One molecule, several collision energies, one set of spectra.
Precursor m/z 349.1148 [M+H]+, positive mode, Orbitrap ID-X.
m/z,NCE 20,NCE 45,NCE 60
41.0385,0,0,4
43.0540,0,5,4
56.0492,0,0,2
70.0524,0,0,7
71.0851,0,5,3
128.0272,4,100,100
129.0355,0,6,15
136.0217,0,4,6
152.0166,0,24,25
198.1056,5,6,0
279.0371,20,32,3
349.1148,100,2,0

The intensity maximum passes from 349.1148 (C16H21N4OS2+) at low energy to 128.0272 (C4H6N3S+) at high energy.
- Peak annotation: 279.0371 C11H11N4OS2+; 152.0166 C7H6NOS+; 129.0355 C4H7N3S+; 128.0272 C4H6N3S+
- Formula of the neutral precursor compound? C16H20N4OS2
- Can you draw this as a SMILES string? CC(C)CCSc1nnc(Cn2c(=O)sc3ccccc32)n1C
